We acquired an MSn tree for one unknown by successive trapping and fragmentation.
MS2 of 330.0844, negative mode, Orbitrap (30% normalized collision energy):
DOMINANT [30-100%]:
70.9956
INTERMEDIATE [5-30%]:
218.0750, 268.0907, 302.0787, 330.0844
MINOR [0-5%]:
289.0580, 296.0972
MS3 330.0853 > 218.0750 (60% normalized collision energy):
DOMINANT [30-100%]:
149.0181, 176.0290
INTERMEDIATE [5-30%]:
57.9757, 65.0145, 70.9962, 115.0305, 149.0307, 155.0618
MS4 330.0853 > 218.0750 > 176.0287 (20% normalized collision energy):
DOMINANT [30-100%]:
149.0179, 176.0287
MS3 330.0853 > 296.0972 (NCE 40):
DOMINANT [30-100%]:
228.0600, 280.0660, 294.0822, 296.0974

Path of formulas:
C15H16N5S2- -(C4H4N2S)-> C11H12N3S- -(C3H6)-> C8H6N3S-
C15H16N5S2- -(H2S)-> C15H14N5S-
Question: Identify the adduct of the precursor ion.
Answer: [M-H]-
Question: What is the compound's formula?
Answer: C15H17N5S2
Question: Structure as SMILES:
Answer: Cc1nnsc1CNc1ncnc2sc3c(c12)CCC(C)C3
